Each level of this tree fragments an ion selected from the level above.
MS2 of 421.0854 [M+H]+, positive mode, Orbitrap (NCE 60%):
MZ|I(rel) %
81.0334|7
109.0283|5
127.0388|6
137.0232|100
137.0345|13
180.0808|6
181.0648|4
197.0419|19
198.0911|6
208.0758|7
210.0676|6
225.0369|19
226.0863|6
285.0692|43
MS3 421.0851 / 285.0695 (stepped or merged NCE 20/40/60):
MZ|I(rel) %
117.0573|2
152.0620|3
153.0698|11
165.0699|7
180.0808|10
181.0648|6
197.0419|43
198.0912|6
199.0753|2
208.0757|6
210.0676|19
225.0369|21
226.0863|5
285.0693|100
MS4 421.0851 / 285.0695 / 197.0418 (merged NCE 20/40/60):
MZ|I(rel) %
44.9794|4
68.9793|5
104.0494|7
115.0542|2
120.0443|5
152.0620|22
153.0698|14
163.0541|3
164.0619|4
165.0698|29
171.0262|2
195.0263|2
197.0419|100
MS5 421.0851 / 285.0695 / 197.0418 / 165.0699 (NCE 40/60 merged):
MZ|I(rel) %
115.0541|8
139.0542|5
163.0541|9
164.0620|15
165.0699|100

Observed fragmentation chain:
C22H17N2O5S+, minus C7H4O3 gives C15H13N2O2S+
formula: C22H16N2O5S
smiles: c1ccc(-c2sc(NC(=O)c3ccc(O)c(O)c3)nc2-c2ccc(O)c(O)c2)cc1
name: COH29
